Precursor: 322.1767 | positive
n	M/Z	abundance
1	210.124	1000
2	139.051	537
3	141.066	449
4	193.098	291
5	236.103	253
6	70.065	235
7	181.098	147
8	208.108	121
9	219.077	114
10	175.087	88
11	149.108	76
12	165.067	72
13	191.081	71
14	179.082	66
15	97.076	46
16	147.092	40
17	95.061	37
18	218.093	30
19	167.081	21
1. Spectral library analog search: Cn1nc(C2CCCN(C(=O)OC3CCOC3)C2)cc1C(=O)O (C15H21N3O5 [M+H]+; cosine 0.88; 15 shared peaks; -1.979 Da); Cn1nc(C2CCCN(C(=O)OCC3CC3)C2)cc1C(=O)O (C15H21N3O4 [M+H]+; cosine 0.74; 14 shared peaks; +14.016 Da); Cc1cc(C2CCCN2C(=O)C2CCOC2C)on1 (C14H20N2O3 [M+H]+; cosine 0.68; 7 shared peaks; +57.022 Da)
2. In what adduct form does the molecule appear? [M+H]+
3. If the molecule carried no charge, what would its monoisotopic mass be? 321.1689
4. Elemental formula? C16H23N3O4
5. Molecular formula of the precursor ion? C16H24N3O4+
6. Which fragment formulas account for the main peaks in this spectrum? 236.103 C11H14N3O3+, 210.124 C10H16N3O2+, 193.098 C10H13N2O2+, 141.066 C6H9N2O2+, 139.051 C6H7N2O2+
7. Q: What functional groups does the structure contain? carboxylic acid; carbamate; piperidine; pyrazole
8. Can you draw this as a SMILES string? Cn1nc(C2CCCN(C(=O)OC3CCCC3)C2)cc1C(=O)O
9. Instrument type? Bruker timsTOF Pro 2
10. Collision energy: 40 eV
11. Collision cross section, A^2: 175.8
